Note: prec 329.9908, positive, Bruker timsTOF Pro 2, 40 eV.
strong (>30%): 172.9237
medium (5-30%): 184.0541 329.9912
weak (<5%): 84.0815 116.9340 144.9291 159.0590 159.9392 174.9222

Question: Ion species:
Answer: [M+H]+
Question: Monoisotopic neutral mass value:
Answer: 328.9834
Question: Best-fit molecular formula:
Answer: C11H12BrN3O2S
Question: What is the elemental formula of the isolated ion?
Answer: C11H13BrN3O2S+
Question: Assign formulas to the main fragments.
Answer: 184.0541 C7H10N3OS+, 172.9237 C5H2BrO2+, 116.9340 C3H2Br+
Question: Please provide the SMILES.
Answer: CC(C)Cc1nnc(NC(=O)c2ccc(Br)o2)s1
